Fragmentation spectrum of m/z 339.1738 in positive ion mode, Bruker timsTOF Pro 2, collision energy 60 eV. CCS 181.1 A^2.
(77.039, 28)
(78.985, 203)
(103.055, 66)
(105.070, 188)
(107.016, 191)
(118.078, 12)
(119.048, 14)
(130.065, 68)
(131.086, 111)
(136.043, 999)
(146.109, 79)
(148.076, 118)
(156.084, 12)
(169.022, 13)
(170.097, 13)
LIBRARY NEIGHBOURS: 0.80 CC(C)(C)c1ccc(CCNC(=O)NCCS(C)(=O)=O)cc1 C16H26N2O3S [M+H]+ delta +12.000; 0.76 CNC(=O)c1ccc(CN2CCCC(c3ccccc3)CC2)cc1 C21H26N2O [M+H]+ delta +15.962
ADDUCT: [M+H]+
FORMULA: C17H26N2O3S
FRAGMENTS: 148.076 C9H10NO+, 146.109 C11H14+, 136.043 C4H10NO2S+, 131.086 C10H11+, 130.065 C9H8N+, 107.016 C3H7O2S+, 105.070 C8H9+, 78.985 CH3O2S+
GROUPS: sulfone, urea, benzene ring
SMILES: CC(C)(C)c1ccc(CCNC(=O)N2CCS(=O)(=O)CC2)cc1
